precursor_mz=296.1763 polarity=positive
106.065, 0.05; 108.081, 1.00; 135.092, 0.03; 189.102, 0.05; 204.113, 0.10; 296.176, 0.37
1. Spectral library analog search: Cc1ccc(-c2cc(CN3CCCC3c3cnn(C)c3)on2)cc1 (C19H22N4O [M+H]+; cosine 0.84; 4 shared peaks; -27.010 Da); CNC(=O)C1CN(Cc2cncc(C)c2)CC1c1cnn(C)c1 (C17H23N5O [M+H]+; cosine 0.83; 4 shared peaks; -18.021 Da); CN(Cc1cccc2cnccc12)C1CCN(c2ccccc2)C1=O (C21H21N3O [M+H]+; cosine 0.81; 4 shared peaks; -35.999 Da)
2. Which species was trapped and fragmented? [M+H]+
3. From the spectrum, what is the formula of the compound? C18H21N3O
4. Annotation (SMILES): Cc1cncc(CN2CCNC(=O)C2c2ccccc2C)c1
5. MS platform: Bruker timsTOF Pro 2
6. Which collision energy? 20 eV
7. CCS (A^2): 167.9
